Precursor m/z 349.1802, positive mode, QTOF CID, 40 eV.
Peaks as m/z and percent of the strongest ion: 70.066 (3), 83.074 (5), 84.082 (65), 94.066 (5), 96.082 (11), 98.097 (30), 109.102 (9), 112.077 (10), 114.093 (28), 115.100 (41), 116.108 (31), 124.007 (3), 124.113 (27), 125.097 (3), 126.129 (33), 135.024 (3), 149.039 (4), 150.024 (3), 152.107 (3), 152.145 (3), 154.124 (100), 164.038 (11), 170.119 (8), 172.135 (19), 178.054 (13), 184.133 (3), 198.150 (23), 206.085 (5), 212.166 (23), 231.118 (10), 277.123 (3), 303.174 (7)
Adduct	[M+H]+
Precursor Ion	C15H29N2O5S+
Formula	C15H28N2O5S
Smiles	CC1(C)CN(S(=O)(=O)N2CCCC(C(C)(C)C(=O)O)C2)CCO1
